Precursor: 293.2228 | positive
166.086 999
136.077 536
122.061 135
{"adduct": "[M+H]+", "formula": "C17H28N2O2", "fragments": "166.086 C9H12NO2+, 136.077 C8H10NO+, 122.061 C7H8NO+", "smiles": "COC(=O)c1cc(CNC2(C)CCC(C)CC2)n(C)c1C", "instrument": "Bruker timsTOF Pro 2", "collision_energy": "40 eV", "ccs": "244.2"}
